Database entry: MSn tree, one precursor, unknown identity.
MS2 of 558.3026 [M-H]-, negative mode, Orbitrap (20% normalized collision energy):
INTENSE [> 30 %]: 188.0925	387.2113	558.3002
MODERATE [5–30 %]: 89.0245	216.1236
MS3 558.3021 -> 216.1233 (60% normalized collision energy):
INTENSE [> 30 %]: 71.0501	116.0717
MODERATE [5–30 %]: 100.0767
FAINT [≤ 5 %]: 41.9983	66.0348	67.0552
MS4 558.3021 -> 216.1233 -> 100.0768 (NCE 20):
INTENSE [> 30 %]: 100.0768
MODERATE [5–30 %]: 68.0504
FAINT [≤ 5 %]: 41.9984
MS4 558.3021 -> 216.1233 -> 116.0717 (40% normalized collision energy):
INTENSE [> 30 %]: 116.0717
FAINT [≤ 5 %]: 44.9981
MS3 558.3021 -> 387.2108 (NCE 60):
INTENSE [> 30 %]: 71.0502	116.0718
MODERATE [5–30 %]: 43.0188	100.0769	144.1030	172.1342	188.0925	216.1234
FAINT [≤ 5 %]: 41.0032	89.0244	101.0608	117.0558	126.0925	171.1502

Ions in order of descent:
C26H44N3O10- -(C16H26N2O6)-> C10H18NO4- -(C5H8O3)-> C5H10NO-
C26H44N3O10- -(C16H26N2O6)-> C10H18NO4- -(C5H8O2)-> C5H10NO2-
Question: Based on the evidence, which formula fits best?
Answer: C26H45N3O10
Question: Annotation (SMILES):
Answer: CC(O)C(=O)NC(C(=O)OC(C(=O)NC(C(=O)OC(C)C(=O)NC(C(=O)O)C(C)C)C(C)C)C(C)C)C(C)C
